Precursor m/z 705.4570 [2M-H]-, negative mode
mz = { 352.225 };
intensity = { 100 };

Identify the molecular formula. C19H27N7
Ion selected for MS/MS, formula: C38H53N14-
Instrument: Bruker timsTOF Pro 2
Collision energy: 40 eV
Collision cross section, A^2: 264.4
